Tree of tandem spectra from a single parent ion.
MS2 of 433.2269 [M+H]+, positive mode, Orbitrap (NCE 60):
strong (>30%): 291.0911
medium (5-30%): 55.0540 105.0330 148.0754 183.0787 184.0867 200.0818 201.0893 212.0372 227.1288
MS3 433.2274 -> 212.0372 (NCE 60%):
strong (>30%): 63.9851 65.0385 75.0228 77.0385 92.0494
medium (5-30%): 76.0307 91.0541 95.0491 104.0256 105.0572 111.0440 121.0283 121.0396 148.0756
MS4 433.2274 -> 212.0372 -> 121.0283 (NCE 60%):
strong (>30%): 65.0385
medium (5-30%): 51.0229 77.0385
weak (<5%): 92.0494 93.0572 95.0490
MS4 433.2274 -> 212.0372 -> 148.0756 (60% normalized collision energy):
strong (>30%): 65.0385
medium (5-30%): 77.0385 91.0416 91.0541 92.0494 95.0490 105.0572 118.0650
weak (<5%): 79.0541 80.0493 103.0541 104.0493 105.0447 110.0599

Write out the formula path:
C22H33N4O3S+ -(C13H23N3)-> C9H10NO3S+
formula: C22H32N4O3S
smiles: CCN(C1CCCCC1)S(=O)(=O)c1ccc(C(=O)Nc2cc(C)nn2C(C)C)cc1
